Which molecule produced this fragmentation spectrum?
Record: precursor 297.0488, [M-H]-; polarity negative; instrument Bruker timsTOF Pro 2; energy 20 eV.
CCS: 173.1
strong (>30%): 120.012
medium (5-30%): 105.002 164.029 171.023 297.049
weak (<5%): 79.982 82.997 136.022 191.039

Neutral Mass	298.0558
Precursor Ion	C11H13N4O2S2-
Fragments	191.039 C8H7N4S-, 164.029 C7H6N3S-, 120.012 C3H6NO2S-, 105.002 C3H5O2S-, 82.997 C4H3S-
Formula	C11H14N4O2S2
Smiles	O=S(=O)(NCc1cn(Cc2cccs2)nn1)C1CC1
Name	N-({1-[(thiophen-2-yl)methyl]-1H-1,2,3-triazol-4-yl}methyl)cyclopropanesulfonamide
